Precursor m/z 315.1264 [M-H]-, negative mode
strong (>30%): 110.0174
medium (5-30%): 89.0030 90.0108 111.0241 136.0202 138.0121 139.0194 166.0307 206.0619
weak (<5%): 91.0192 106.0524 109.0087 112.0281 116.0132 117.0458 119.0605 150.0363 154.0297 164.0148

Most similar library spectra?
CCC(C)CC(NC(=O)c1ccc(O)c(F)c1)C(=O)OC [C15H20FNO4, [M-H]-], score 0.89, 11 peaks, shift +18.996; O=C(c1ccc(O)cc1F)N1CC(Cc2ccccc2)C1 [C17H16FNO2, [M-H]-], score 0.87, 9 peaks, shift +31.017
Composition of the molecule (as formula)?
C16H17FN4O2
Give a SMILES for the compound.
O=C(c1ccc(O)c(F)c1)N1CCC(n2cc(C3CC3)nn2)C1
Instrument:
Bruker timsTOF Pro 2
Collision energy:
60 eV
Collision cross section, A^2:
180.5
